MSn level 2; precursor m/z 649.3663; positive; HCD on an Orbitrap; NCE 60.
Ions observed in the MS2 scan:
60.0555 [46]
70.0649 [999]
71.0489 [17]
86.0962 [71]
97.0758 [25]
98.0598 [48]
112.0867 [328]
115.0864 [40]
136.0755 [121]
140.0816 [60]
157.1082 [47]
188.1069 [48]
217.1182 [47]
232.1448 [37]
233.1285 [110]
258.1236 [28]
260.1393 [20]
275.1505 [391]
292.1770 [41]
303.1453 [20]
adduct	[M+H]+
neutral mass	648.3595
formula	C30H48N8O8
precursor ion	C30H49N8O8+
diagnostic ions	136.0755 = tyrosine immonium; 86.0962 = leucine/isoleucine immonium; 70.0649 = pyrrolinium (proline/pyrrolidine immonium)
class	Organic Polymers / Polypeptides
name	proctolin
smiles	CC(C)CC(NC(=O)C(Cc1ccc(O)cc1)NC(=O)C(N)CCCN=C(N)N)C(=O)N1CCCC1C(=O)NC(C(=O)O)C(C)O
